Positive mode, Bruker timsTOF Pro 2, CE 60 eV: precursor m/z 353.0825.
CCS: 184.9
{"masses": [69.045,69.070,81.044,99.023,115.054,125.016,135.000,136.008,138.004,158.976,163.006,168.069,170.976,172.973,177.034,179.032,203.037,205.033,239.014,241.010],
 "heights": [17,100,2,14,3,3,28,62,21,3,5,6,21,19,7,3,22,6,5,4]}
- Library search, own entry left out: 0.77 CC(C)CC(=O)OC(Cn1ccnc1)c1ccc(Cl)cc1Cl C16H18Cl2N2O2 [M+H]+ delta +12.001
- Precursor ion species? [M+H]+
- Anyone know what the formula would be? C17H18Cl2N2O2
- Which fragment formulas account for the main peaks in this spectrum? 239.014 C11H9Cl2N2+, 203.037 C11H8ClN2+, 170.976 C8H5Cl2+, 168.069 C11H8N2+, 136.008 C8H5Cl+, 135.000 C8H4Cl+, 69.070 C5H9+, 69.045 C3H5N2+
- Fragment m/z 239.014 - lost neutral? C6H10O2
- Annotated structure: O=C(OC(Cn1ccnc1)c1ccc(Cl)cc1Cl)C1CCCC1
- Identify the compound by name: 1-(2,4-dichlorophenyl)-2-(1H-imidazol-1-yl)ethyl cyclopentanecarboxylate
